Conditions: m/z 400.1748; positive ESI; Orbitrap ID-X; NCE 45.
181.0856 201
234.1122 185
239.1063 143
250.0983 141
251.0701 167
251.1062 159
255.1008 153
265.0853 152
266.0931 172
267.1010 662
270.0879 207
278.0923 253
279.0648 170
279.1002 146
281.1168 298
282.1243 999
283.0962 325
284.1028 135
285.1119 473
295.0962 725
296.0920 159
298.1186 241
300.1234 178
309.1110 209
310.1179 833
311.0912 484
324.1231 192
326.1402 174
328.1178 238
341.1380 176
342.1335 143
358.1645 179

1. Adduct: [M+H]+
2. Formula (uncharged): C22H25NO6
3. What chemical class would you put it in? Tropones
4. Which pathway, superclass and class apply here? Alkaloids / Tyrosine alkaloids
5. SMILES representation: COc1cc2c(c(OC)c1OC)-c1ccc(OC)c(=O)cc1C(NC(C)=O)CC2
6. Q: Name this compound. colchicine
7. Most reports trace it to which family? Colchicaceae
